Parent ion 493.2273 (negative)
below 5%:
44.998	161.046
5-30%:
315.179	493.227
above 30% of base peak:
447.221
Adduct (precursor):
[M+HCOO]-
Monoisotopic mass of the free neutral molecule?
448.2308
Candidate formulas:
C15H37N4O9P (-1.6 ppm), C20H34ClF5N2O (+2.5 ppm), C21H36O10 (-3.9 ppm); 72 CHNOPSFCl formulas within 5 ppm
Which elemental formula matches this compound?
C21H36O10
Which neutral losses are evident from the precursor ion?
CH2O2 (formic acid from the adduct) to 447.221
Give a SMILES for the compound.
C=CC(C)(CCC=C(C)C)OC1OC(COC2OCC(O)C(O)C2O)C(O)C(O)C1O
Name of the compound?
(R)-Linalyl beta-vicianoside
What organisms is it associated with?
Vincetoxicum mongolicum
Instrument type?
Orbitrap ID-X
Which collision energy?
NCE 15%
